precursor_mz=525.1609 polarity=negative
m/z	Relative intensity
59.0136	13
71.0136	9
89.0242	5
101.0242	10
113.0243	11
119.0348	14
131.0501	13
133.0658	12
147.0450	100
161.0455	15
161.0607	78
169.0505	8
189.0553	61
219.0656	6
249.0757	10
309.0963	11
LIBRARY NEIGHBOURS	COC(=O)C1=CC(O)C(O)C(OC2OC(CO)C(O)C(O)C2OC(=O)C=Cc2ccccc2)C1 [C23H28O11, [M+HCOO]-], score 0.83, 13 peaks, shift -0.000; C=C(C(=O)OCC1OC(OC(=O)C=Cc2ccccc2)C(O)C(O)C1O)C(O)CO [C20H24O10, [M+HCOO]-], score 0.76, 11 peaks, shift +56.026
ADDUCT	[M+HCOO]-
CANDIDATE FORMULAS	C23H28O11 (-1.0 ppm), C13H25F4N8O5P (+1.1 ppm), C16H28N6O9S (-2.4 ppm), C12H24F4N10O4S (-2.5 ppm), C14H29N10O3PS2 (+5.0 ppm); 173 CHNOPSFCl formulas within 5 ppm
FORMULA	C23H28O11
FRAGMENTS	189.0553 C11H9O3-; 161.0607 C10H9O2-; 161.0455 C6H9O5-; 147.0450 C9H7O2-; 133.0658 C9H9O-; 131.0501 C9H7O-; 119.0348 C4H7O4-; 59.0136 C2H3O2-
DIAGNOSTIC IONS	113.0243 = hexuronic-acid or hexose ring fragment; 59.0136 = acetate or sugar cross-ring ion
SMILES	O=C(C=Cc1ccccc1)OCC1OC(OC2CC(C(=O)OC)=CC(O)C2O)C(O)C(O)C1O
INSTRUMENT	Orbitrap ID-X
COLLISION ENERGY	stepped or merged NCE 15/20/60
